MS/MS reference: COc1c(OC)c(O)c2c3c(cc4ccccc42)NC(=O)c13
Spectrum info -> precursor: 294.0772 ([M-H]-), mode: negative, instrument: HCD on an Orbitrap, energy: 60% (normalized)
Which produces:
strong (>30%): 226.0504 264.0290 [C15H6NO4-] 236.0345 [C14H6NO3-] 182.0608 208.0399 180.0454
medium (5-30%): 152.0505
